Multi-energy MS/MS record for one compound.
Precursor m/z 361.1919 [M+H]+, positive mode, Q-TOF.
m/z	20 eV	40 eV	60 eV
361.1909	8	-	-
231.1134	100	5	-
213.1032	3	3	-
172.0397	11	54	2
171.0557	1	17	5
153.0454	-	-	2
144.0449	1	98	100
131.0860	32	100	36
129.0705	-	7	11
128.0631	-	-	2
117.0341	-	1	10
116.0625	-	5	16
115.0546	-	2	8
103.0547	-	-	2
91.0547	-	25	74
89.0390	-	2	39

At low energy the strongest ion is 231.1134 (C13H15N2O2+), but at high energy 144.0449 (C9H6NO+) outgrows it.
Question: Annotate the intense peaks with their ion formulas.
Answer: 231.1134 C13H15N2O2+; 172.0397 C10H6NO2+; 171.0557 C10H7N2O+; 144.0449 C9H6NO+; 131.0860 C10H11+; 129.0705 C10H9+; 116.0625 C9H8+; 91.0547 C7H7+
Question: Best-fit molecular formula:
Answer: C23H24N2O2
Question: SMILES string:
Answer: CCCN(C(=O)c1cc2ccccc2c(=O)[nH]1)C1CCc2ccccc2C1
